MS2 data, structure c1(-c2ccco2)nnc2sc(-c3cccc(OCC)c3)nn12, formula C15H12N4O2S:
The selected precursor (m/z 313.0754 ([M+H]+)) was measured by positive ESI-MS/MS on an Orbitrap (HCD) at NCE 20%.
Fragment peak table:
[
(161.0709 3);
(285.0444 10) C13H9N4O2S+;
(313.0755 100) C15H13N4O2S+
]
